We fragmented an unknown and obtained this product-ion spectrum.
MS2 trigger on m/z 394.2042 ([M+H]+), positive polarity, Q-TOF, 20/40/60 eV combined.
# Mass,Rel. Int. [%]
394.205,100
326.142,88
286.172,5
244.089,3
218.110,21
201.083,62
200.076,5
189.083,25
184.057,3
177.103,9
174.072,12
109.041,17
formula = C22H24FN5O
smiles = Cc1cc(C(=O)N2CCc3c(ncn3-c3ccc(F)cc3)C2)nn1C(C)C1CC1
